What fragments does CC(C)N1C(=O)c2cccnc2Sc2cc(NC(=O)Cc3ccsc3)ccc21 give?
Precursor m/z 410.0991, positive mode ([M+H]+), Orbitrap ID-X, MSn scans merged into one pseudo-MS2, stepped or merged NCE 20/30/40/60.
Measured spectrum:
44.979	5
53.039	4
97.010	48
155.060	10
156.068	13
182.071	9
183.055	4
184.063	7
210.066	4
211.074	100
243.046	13
244.054	63
253.121	16
270.033	13
285.093	4
286.101	65
335.072	5
368.052	7
377.119	10
410.099	99
